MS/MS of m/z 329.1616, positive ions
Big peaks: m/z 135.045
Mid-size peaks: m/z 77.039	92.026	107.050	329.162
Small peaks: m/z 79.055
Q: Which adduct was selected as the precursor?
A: [M+H]+
Q: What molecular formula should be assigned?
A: C17H20N4O3
Q: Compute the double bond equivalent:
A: 10
Q: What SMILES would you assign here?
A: COc1ccc(C(=O)N2CCN(c3nccc(OC)n3)CC2)cc1
Q: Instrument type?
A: Bruker timsTOF Pro 2
Q: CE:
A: stepped 20/40/60 eV
Q: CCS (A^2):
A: 174.3
